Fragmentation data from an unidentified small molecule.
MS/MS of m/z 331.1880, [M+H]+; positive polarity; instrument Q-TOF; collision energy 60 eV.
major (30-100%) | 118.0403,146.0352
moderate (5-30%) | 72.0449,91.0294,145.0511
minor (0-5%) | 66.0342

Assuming [M+H]+, what neutral mass results? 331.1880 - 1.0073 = 330.1807 Da.
Even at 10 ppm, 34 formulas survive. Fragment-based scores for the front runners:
C16H22N6O2 +0.9 ppm, 100%
C15H26F4O3 -3.3 ppm, 56%
C11H23ClN10 +3.5 ppm, 67%
C20H26O4 -7.2 ppm, 89%
C14H21F3N6 +8.3 ppm, 88%
m/z 72.0449 is explained by C16H22N6O2 as C3H6NO+; no subformula of C20H26O4 matches it.
Taking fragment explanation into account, C16H22N6O2 ranks highest (+0.9 ppm; RDBE 9).
Can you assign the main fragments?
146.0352 C7H4N3O+, loss of C9H19N3O
145.0511 C7H5N4+, loss of C9H18N2O2
118.0403 C6H4N3+, loss of C10H19N3O2
72.0449 C3H6NO+, loss of C13H17N5O
With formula C16H22N6O2, the structure that explains the spectrum is CN(C)C(=O)N1CCN(C(=O)c2cnn3cccnc23)C(C)(C)C1.
